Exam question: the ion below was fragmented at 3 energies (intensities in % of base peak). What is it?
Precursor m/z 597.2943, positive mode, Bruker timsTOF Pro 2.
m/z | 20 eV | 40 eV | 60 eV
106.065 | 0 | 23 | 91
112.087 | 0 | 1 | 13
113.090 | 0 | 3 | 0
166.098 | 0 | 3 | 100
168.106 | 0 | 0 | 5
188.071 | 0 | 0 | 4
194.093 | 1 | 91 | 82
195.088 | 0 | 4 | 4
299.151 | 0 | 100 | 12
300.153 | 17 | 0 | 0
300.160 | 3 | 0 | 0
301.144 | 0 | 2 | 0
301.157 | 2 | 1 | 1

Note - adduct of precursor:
[2M+H]+
Interpreted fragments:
299.151 C16H19N4O2+, 194.093 C9H12N3O2+, 166.098 C8H12N3O+, 112.087 C5H10N3+, 106.065 C7H8N+
Q: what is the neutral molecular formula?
C16H18N4O2
Structural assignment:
Cc1n[nH]c(C)c1NC(=O)C1CC(=O)N(c2ccccc2)C1
